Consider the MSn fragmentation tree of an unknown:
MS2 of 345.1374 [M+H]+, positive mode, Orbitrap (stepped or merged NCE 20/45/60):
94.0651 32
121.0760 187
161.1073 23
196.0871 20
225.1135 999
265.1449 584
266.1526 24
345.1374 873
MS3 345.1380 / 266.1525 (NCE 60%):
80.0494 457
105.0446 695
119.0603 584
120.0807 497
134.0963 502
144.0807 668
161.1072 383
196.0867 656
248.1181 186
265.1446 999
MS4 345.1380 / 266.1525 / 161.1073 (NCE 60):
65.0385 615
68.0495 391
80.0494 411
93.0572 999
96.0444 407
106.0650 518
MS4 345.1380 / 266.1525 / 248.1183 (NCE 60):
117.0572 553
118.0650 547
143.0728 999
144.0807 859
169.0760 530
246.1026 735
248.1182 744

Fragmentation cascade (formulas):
C17H21N4O2S+, minus CH3O2S gives C16H18N4+, minus H4N gives C16H14N3+
Proposed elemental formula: C17H20N4O2S
Connectivity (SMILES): CS(=O)(=O)C1CCN(c2nc(-c3cccnc3)nc3c2CCC3)C1
